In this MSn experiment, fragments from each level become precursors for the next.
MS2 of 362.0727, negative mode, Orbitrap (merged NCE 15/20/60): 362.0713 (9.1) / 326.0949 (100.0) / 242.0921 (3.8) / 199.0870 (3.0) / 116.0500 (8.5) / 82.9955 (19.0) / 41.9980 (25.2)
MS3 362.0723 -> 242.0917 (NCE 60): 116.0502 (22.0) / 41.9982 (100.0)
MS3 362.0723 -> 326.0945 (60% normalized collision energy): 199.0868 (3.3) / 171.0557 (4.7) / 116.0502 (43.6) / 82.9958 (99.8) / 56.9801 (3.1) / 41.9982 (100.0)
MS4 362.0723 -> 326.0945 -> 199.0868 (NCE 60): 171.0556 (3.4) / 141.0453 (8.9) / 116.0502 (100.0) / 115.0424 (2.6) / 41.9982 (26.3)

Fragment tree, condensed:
C17H17ClN3O2S- -(C4H5ClS)-> C13H12N3O2-
C17H17ClN3O2S- -(ClH)-> C17H16N3O2S- -(C5H5NOS)-> C12H11N2O-
{"adduct": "[M+Cl]-", "formula": "C17H17N3O2S", "class": "Organoheterocyclic compounds > Indoles and derivatives > Indolecarboxylic acids and derivatives", "smiles": "O=C(NCCCNC(=O)c1cccs1)c1cc2ccccc2[nH]1"}
